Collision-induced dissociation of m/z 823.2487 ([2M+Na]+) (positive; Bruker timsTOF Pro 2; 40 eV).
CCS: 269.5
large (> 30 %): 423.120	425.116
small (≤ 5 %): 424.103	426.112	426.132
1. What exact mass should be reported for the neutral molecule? 400.1302
2. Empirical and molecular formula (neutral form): C20H21ClN4O3
